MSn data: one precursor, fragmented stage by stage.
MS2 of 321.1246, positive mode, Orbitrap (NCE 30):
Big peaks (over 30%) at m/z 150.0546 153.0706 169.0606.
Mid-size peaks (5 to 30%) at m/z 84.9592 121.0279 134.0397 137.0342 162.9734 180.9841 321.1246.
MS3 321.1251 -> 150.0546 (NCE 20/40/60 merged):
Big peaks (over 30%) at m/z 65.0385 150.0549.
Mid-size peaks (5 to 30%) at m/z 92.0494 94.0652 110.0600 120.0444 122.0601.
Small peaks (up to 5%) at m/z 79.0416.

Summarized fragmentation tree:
C16H18FN2O4+ -(C8H10FNO2)-> C8H8NO2+
1. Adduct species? [M+H]+
2. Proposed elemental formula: C16H17FN2O4
3. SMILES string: COc1ccc(C(C)NC(=O)c2c[nH]c(=O)cc2OC)cc1F
